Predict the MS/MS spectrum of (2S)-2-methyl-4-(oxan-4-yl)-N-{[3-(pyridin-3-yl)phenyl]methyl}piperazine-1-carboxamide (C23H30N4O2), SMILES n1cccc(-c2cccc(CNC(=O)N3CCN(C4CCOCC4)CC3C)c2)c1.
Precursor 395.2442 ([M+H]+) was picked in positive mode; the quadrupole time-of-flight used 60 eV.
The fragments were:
70.0659: 5 C4H8N+, 84.0816: 22 C5H10N+, 85.0653: 4 C5H9O+
98.0847: 55 C5H10N2+, 101.1081: 66 C5H13N2+, 113.1080: 100 C6H13N2+
127.1238: 6 C7H15N2+, 128.1078: 6 C7H14NO+, 167.0737: 23 C12H9N+
168.0819: 30 C12H10N+, 185.1659: 100 C10H21N2O+, 211.0876: 17 C13H11N2O+
Ion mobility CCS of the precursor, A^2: 191.8
